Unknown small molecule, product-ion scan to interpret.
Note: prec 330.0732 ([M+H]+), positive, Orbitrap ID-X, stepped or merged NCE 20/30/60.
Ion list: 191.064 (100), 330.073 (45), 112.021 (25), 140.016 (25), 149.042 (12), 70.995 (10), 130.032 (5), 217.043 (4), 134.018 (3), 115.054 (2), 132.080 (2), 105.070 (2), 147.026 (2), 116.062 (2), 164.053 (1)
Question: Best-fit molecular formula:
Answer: C16H15N3OS2
Question: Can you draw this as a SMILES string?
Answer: Cc1nc(CC(=O)Nc2nc(-c3ccccc3)c(C)s2)cs1
Question: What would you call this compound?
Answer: 2-(2-METHYL-1,3-THIAZOL-4-YL)-N-(5-METHYL-4-PHENYL-1,3-THIAZOL-2-YL)ACETAMIDE
